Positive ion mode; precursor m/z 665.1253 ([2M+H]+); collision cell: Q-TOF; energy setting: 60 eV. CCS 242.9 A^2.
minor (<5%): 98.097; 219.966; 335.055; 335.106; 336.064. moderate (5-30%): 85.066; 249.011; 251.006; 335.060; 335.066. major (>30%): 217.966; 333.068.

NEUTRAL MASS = 332.0598
FORMULA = C13H17ClN2O4S
SMILES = CN(CC1CCCO1)C(=O)c1ccc(S(N)(=O)=O)cc1Cl
